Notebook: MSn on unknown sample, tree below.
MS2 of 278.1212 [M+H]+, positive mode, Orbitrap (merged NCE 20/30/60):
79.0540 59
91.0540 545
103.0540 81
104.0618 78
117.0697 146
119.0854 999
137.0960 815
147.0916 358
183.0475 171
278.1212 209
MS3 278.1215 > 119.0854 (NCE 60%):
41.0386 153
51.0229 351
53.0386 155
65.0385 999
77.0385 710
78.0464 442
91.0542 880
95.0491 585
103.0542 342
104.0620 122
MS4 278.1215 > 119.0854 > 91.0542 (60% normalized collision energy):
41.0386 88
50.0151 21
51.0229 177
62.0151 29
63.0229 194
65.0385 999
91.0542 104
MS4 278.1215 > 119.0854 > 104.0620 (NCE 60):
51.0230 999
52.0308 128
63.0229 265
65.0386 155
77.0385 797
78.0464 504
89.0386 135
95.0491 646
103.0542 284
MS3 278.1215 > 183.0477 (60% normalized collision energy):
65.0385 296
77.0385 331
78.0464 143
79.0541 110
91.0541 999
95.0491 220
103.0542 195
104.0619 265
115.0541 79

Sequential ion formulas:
C15H20NO2S+ -(C6H9NO2S)-> C9H11+ -(C2H4)-> C7H7+
C15H20NO2S+ -(C6H9NO2S)-> C9H11+ -(CH3)-> C8H8+
C15H20NO2S+ -(C6H9N)-> C9H11O2S+
formula	C15H19NO2S
smiles	n1(S(=O)(=O)c2c(C)cc(C)cc2C)cc(C)cc1C
